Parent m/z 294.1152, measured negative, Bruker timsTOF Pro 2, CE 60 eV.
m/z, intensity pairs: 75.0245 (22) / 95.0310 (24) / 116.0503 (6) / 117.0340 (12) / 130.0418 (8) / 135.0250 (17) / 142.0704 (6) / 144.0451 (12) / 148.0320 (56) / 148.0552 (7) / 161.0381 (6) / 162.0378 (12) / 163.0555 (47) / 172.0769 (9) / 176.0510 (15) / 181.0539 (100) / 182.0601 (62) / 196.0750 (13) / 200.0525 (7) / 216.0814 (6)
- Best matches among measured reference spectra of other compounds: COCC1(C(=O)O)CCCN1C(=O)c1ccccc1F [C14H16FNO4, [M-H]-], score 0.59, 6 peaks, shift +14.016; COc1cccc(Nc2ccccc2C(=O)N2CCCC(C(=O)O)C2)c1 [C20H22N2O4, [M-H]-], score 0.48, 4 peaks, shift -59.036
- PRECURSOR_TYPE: [M-H]-
- Neutral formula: C15H18FNO4
- What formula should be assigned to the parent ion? C15H17FNO4-
- Interpreted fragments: 196.0750 C13H10NO-, 181.0539 C9H8FNO2-, 172.0769 C11H10NO-, 144.0451 C9H6NO-, 135.0250 C8H4FO-, 117.0340 C8H5O-, 95.0310 C6H4F-, 75.0245 C6H3-
- Structure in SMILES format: COC(C)(C(=O)N1CCCC1C(=O)O)c1ccccc1F
